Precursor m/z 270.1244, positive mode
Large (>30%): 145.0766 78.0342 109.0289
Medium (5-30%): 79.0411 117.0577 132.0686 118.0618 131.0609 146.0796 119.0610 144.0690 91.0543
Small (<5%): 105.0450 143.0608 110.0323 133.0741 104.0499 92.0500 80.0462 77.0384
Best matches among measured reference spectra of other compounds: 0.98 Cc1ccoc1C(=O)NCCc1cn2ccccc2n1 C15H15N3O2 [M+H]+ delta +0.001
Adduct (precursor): [M+H]+
What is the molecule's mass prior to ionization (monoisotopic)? 269.1164
What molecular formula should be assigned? C15H15N3O2
What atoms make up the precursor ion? C15H16N3O2+
Assigned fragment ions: 145.0766 C9H9N2+; 132.0686 C8H8N2+; 131.0609 C8H7N2+; 109.0289 C6H5O2+; 78.0342 C5H4N+
Loss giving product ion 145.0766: C6H7NO2
Degrees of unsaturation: 10
Which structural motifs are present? amide; pyridine; furan; imidazole
Best-matching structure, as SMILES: Cc1ccc(C(=O)NCCc2cn3ccccc3n2)o1
Instrument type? Bruker timsTOF Pro 2
Which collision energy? 60 eV
CCS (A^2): 162.4
